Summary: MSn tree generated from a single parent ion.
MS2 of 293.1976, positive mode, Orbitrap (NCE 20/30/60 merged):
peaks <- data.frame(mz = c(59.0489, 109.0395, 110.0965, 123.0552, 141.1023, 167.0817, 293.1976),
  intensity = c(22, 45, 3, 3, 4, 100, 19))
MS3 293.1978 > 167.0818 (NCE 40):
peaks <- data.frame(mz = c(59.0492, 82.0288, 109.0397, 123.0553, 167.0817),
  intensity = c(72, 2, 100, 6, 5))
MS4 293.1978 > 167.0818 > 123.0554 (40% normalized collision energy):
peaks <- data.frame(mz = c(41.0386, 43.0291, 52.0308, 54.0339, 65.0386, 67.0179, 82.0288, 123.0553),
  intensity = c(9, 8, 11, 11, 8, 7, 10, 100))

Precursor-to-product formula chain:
C15H25N4O2+ -(C7H14N2)-> C8H11N2O2+ -(C2H4O)-> C6H7N2O+
Give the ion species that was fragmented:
[M+H]+
Suggest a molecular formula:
C15H24N4O2
Proposed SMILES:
COCCn1ncc(C(=O)N2CC3CCCC3(N)C2)c1C
